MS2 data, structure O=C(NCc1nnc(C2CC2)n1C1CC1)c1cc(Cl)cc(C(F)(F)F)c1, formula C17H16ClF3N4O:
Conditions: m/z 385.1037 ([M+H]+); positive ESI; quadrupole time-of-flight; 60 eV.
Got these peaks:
peaks = [
    (68.050, 48),
    (77.040, 29),
    (93.045, 70, "C5H5N2+"),
    (94.066, 33),
    (119.061, 30, "C7H7N2+"),
    (121.064, 21),
    (122.072, 52, "C6H8N3+"),
    (134.072, 29, "C7H8N3+"),
    (144.019, 32, "C7H2N3O+"),
    (147.080, 20),
    (160.088, 34),
    (161.094, 27),
    (162.103, 23, "C9H12N3+"),
    (178.988, 1000, "C7H3ClF3+"),
    (206.984, 562)
]
